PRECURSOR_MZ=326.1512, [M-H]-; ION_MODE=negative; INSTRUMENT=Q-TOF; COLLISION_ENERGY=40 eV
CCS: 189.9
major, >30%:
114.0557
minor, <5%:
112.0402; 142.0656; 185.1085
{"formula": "C18H21N3O3", "fragments": "114.0557 C5H8NO2-", "groups": "carboxylic acid, amide, benzene ring, pyrrolidine, pyrazole", "smiles": "Cc1nn(-c2ccccc2)c(C)c1CC(=O)N1CCC(C(=O)O)C1"}
